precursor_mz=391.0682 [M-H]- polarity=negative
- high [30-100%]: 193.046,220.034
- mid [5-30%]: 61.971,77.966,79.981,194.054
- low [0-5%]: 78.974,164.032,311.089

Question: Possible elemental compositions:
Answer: C17H14F2N4O3S (0.0 ppm), C18H18FN2O3PS (-1.3 ppm), C18H7F3N8 (+2.3 ppm), C18H16O10 (+2.9 ppm), C14H21ClF4N2S2 (-4.1 ppm); 100 CHNOPSFCl formulas within 5 ppm
Question: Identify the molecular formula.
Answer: C17H14F2N4O3S
Question: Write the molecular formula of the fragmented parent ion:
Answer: C17H13F2N4O3S-
Question: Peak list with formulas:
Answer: 220.034 C10H4F2N3O-, 194.054 C9H6F2N3-, 79.981 H2NO2S-, 77.966 NO2S-, 61.971 NOS-
Question: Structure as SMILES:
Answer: NS(=O)(=O)Cc1ccc(C(=O)Nc2cc(-c3cc(F)cc(F)c3)[nH]n2)cc1
Question: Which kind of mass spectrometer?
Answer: Orbitrap ID-X
Question: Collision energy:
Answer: 60% (normalized)
